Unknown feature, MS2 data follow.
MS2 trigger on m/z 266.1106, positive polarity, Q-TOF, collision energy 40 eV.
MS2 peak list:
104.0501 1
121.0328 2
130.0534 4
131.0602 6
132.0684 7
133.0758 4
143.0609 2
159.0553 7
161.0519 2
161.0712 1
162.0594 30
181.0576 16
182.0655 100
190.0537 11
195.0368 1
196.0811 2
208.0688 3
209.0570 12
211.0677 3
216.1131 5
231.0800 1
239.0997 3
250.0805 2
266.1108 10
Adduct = [M+H]+
Formula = C13H13F2N3O
Smiles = Cn1c(C(F)F)nc2cc(C(=O)NC3CC3)ccc21
